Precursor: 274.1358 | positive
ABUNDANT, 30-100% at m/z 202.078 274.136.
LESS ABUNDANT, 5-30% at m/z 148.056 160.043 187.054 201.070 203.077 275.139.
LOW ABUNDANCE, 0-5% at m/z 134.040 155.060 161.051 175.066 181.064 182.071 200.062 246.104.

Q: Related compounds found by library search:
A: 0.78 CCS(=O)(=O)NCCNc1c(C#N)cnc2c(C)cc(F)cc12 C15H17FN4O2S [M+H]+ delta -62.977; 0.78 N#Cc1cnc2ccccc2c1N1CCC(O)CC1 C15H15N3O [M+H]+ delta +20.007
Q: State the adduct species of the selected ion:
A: [M+H]+
Q: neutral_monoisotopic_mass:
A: 273.1277
Q: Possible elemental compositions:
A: C12H17F2N3O2 (-1.3 ppm), C7H18ClF2N7 (+1.8 ppm), C15H16FN3O (+2.9 ppm), C15H19N3S (-5.3 ppm); 16 CHNOPSFCl formulas within 10 ppm
Q: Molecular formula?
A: C15H16FN3O
Q: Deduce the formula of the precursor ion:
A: C15H17FN3O+
Q: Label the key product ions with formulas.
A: 246.104 C13H13FN3O+, 202.078 C11H9FN3+, 200.062 C11H7FN3+, 175.066 C10H8FN2+
Q: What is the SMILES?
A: Cc1cc(F)cc2c(NC(C)CCO)c(C#N)cnc12
Q: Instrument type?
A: Bruker timsTOF Pro 2
Q: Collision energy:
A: stepped 20/40/60 eV
Q: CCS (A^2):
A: 162.6
